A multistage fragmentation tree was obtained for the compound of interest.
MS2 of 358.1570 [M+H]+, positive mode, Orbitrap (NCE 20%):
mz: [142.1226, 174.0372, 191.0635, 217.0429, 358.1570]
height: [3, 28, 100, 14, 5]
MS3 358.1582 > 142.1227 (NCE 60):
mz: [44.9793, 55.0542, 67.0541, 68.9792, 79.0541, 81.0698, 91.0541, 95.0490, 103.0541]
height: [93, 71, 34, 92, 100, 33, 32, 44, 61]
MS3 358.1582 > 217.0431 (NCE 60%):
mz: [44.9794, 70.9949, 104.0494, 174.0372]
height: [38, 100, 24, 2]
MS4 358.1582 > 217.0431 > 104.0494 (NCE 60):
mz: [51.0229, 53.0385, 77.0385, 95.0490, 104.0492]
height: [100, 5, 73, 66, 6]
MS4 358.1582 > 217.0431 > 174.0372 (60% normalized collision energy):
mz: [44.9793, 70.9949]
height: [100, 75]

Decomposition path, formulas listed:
C19H24N3O2S+ -(C11H8N2OS)-> C8H16NO+
C19H24N3O2S+ -(C8H15NO)-> C11H9N2OS+ -(C4H3NOS)-> C7H6N+
C19H24N3O2S+ -(C8H15NO)-> C11H9N2OS+ -(CHNO)-> C10H8NS+
Which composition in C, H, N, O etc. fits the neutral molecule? C19H23N3O2S. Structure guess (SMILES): O=C(NCc1csc(-c2ccccc2)n1)NC1CCCC2OCCC12.
